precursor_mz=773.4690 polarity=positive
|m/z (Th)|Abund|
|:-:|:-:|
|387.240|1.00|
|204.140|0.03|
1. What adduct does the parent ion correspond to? [2M+H]+
2. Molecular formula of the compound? C21H30N4O3
3. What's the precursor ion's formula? C42H61N8O6+
4. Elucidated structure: COC1CC(c2nnc(C)o2)N(C(=O)c2cccc(NC(C)C(C)C)c2C)C1
5. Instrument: Bruker timsTOF Pro 2
6. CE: 20 eV
7. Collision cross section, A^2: 279.3
